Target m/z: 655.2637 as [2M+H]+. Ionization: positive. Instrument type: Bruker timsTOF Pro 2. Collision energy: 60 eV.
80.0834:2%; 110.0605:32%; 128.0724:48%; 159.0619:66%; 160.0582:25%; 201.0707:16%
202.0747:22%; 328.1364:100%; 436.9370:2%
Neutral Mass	327.1271
Formula	C19H18FNO3
Groups	carboxylic acid; amide; benzene ring; piperidine; pyrrolidine; aryl fluoride
Smiles	c1ccc2c(CCC(=O)N3CC4C(C3)C4C(=O)O)ccc(F)c2c1
